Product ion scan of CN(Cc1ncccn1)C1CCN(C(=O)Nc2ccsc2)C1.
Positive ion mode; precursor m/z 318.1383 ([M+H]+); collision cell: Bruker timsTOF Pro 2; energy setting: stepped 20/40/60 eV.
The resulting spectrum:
| m/z | rel. int. | ion |
|---|---|---|
| 219.1253 | 100 | C11H15N4O+ |
| 318.1387 | 39 | C15H20N5OS+ |
| 191.0938 | 12 | C9H11N4O+ |
| 107.0615 | 11 | C6H7N2+ |
| 124.0878 | 6 | C6H10N3+ |
| 126.0019 | 5 | C5H4NOS+ |
| 193.1456 | 5 | C10H17N4+ |
| 122.0726 | 5 | C6H8N3+ |
| 98.0491 | 4 | C4H6N2O+ |
| 81.0463 | 4 | C4H5N2+ |
